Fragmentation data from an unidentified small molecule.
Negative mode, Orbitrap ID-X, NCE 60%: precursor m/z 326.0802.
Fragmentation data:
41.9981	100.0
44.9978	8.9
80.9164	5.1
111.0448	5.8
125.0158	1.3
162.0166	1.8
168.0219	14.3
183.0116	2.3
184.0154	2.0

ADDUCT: [M+HCOO]-
FORMULA: C14H16ClNO3
SMILES: Cc1ccc(C(=O)NC2CCC(C(=O)O)C2)cc1Cl
